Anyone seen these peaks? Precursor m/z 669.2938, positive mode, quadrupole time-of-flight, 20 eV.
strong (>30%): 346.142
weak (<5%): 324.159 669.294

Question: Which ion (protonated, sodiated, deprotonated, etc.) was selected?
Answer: [2M+Na]+
Question: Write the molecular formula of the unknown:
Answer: C20H21NO3
Question: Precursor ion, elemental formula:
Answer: C40H42N2NaO6+
Question: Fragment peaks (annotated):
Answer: 346.142 C20H21NNaO3+
